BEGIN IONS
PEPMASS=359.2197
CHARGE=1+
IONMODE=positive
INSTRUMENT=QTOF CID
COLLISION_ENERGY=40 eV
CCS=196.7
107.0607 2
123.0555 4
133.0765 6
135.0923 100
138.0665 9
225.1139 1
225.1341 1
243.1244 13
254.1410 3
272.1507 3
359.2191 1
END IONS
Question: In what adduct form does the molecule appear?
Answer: [M+H]+
Question: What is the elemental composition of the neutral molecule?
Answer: C18H26N6O2
Question: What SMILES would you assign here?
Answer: Cn1cc(CN2CCC(O)C2)c(C(=O)NCc2[nH]nc3c2CCCC3)n1
